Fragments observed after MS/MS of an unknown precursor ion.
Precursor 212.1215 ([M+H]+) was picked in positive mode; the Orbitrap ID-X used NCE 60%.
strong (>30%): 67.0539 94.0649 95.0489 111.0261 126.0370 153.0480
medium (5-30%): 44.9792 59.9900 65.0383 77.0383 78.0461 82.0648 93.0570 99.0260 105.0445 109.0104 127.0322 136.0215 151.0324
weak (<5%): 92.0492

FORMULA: C10H17N3S
CLASS: Amines
SMILES: CCCNC1CCc2nc(N)sc2C1
